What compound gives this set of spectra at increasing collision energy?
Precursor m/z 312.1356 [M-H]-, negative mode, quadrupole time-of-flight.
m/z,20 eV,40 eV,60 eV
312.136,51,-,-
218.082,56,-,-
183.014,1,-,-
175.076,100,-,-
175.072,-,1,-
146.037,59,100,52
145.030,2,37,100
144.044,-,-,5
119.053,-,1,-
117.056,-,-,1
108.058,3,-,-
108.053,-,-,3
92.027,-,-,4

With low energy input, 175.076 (C11H11O2-) is the prominent product ion; with high energy input, 145.030 (C9H5O2-) is.
Assign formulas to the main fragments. 218.082 C12H12NO3-, 175.076 C11H11O2-, 146.037 C7H4N3O-, 145.030 C9H5O2-. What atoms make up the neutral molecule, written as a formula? C17H19N3O3. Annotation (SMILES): c1(OCC)ccc2c(c1)C=C(C(=O)NC(C)c1cn[nH]c1)CO2.
